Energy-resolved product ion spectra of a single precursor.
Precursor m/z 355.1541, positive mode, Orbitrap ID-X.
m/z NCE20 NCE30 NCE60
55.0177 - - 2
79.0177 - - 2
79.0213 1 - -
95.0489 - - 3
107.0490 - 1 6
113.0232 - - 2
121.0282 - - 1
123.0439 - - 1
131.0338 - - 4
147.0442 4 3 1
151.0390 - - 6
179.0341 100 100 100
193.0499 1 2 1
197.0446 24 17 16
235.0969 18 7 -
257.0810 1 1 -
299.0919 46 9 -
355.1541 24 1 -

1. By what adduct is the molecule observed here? [M+H]+
2. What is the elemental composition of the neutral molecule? C21H22O5
3. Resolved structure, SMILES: COc1cc(O)c(CC=C(C)C)c2c1C(=O)CC(c1ccc(O)cc1)O2
4. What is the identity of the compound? Isoxanthohumol(Sophora)
5. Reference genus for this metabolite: Humulus
